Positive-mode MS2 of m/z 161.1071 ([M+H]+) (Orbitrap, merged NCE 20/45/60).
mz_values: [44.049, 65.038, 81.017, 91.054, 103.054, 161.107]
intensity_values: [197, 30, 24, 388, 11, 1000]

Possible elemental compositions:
C10H12N2 (-1.4 ppm)
Which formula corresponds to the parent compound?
C10H12N2
Q: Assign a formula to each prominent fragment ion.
91.054 C7H7+; 44.049 C2H6N+
Proposed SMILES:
c1ccc(CC2=NCCN2)cc1
